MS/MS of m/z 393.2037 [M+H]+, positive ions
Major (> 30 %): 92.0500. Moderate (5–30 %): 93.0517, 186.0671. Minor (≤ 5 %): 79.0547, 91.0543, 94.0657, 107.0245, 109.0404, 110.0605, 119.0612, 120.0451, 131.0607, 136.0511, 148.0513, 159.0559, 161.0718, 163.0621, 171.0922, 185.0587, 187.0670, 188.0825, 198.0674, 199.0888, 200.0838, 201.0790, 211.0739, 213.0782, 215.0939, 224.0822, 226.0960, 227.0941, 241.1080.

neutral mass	392.1961
candidate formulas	C21H24N6O2 (+0.9 ppm), C20H29ClN4O2 (-3.8 ppm), C14H29FN8S2 (+6.0 ppm); 86 CHNOPSFCl formulas within 10 ppm
formula	C21H24N6O2
smiles	Cc1cccnc1C(=O)NC1(C2CCN(c3ncnc4onc(C)c34)CC2)CC1
name	3-methyl-N-[1-(1-{3-methyl-[1,2]oxazolo[5,4-d]pyrimidin-4-yl}piperidin-4-yl)cyclopropyl]pyridine-2-carboxamide
instrument	Bruker timsTOF Pro 2
collision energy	60 eV
ccs	188.1
